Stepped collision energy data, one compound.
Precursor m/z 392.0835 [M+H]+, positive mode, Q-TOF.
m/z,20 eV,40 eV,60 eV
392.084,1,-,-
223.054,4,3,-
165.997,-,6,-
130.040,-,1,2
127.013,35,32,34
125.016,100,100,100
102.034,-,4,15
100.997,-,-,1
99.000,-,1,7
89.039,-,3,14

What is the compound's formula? C18H18ClN3O3S
What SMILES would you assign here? CCN(CC(=O)NCc1ccc(Cl)cc1)S(=O)(=O)c1cccc(C#N)c1
